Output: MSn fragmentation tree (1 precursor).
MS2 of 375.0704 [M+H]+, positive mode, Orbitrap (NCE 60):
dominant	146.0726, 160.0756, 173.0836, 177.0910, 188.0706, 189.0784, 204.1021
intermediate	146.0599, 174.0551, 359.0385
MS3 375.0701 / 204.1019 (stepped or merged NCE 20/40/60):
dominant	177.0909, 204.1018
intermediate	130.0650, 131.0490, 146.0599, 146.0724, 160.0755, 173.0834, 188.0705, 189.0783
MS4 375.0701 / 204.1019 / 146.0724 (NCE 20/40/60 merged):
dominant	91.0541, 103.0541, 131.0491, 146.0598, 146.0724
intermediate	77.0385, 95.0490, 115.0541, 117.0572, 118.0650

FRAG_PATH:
C18H20BrN2O2+, minus C6H6BrN gives C12H14NO2+, minus C2H4NO gives C10H10O+
- Which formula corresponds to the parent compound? C18H19BrN2O2
- Identify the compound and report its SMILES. COc1cc2c(cc1OC)C(c1ccc(Br)cc1)=NNC(C)C2
